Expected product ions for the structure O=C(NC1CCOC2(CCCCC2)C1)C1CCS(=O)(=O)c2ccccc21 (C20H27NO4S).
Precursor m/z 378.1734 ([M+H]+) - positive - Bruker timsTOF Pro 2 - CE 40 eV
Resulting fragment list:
strong (>30%): 181.0323 [C9H9O2S+]
medium (5-30%): 79.0542 [C6H7+] 93.0701 [C7H9+] 107.0860 [C8H11+] 109.1014 [C8H13+] 116.0624 [C9H8+] 117.0703 [C9H9+] 135.0270 [C8H7S+] 135.1173 [C10H15+] 151.0217 [C8H7OS+] 153.1283 [C10H17O+] 209.0269 [C10H9O3S+]
Ion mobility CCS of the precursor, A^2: 187.8
